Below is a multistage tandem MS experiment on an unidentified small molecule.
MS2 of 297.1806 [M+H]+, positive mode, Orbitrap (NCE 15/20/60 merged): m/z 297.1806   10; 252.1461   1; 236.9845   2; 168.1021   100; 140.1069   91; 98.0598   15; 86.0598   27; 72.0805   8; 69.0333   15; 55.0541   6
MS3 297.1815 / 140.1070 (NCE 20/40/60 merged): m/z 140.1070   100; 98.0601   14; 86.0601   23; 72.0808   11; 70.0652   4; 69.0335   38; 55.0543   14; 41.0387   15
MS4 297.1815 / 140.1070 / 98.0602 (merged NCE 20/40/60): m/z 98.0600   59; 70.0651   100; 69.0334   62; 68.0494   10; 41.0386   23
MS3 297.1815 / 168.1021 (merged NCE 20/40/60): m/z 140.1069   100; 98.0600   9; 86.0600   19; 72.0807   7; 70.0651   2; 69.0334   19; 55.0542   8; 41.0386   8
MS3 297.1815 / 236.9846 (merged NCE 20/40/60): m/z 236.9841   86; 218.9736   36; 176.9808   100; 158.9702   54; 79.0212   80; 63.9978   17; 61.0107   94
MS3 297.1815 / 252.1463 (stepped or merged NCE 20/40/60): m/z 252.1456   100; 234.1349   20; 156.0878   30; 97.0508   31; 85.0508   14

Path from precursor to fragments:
C15H25N2O4+, minus C7H11NO3 gives C8H14NO+, minus C3H6 gives C5H8NO+
C15H25N2O4+, minus C6H11NO2 gives C9H14NO2+
C15H25N2O4+, minus C2H5O gives C13H20N2O3+
formula: C15H24N2O4
smiles: O=C(C(C(C)C)N1CCCC1=O)N1CC2COCC(C1)O2
